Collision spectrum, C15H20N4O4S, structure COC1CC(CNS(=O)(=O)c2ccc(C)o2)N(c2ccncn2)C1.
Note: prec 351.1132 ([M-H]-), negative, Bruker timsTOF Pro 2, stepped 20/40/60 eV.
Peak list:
[351.114,100] / [319.087,45] / [160.007,17] / [146.072,8] / [144.996,7] / [94.042,5] / [81.035,5] / [186.024,5] / [119.061,2] / [77.966,2]
CCS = 184.2
